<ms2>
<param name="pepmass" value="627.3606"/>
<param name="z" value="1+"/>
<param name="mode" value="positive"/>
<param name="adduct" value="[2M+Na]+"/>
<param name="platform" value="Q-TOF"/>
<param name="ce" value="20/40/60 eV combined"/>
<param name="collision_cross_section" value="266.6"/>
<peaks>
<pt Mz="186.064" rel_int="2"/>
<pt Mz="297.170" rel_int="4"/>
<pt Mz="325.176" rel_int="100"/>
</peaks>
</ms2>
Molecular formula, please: C15H22N6O
Ion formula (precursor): C30H44N12NaO2+
Propose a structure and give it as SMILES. Cc1c(C(=O)N2CC(C)(C)CC2C)nnn1-c1ccn(C)n1
